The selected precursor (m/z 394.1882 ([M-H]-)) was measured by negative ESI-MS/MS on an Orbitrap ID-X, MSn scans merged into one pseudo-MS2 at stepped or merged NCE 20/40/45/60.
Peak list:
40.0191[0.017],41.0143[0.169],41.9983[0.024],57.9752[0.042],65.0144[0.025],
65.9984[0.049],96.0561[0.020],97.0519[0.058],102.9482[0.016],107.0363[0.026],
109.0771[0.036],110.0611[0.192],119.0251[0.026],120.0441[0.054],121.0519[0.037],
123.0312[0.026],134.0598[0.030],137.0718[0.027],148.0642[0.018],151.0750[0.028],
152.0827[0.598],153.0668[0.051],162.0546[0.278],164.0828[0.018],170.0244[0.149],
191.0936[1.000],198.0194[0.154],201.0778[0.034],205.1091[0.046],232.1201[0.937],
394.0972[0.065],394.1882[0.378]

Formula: C21H25N5O3
Assign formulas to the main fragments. 232.1201 C11H14N5O-; 191.0936 C9H11N4O-; 152.0827 C7H10N3O-
Resolved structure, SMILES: CCCc1cc(=O)nc(-n2nc(C)cc2NC(=O)CCc2ccc(OC)cc2)[nH]1
